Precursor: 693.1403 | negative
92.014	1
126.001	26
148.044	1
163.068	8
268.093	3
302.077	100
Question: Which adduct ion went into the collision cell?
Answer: [2M-H]-
Question: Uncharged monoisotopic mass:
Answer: 347.0740
Question: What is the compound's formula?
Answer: C16H14FN3O3S
Question: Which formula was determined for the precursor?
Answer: C32H27F2N6O6S2-
Question: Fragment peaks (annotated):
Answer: 302.077 C15H13FN3OS-, 163.068 C9H8FN2-
Question: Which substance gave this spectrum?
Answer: 5-{[2-(4-fluoro-1-methyl-1H-1,3-benzodiazol-2-yl)ethyl]carbamoyl}thiophene-2-carboxylic acid
Question: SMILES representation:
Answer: Cn1c(CCNC(=O)c2ccc(C(=O)O)s2)nc2c(F)cccc21
Question: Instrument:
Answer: Bruker timsTOF Pro 2
Question: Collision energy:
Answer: 60 eV
Question: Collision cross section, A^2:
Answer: 248.5
